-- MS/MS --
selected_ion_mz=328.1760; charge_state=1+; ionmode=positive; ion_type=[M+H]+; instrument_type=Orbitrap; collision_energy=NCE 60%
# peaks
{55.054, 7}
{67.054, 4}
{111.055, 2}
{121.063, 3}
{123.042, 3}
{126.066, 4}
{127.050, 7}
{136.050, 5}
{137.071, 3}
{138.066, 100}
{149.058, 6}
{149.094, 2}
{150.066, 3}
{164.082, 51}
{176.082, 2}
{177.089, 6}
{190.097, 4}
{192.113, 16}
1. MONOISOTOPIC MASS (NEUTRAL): 327.1695
2. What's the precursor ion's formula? C17H22N5O2+
3. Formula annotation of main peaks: 192.113 C10H14N3O+, 190.097 C10H12N3O+, 177.089 C9H11N3O+, 164.082 C8H10N3O+, 149.058 C7H7N3O+, 138.066 C6H8N3O+, 136.050 C6H6N3O+, 55.054 C4H7+
4. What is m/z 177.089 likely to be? C9H11N3O+
5. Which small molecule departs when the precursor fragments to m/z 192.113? C7H8N2O
6. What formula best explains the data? C17H21N5O2
7. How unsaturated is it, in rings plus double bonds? 10
8. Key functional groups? methoxy, aniline nitrogen, pyrrolidine, pyrimidine
9. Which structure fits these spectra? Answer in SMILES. COc1cnc(N2CCC(COc3ccc(C4CC4)nn3)C2)nc1
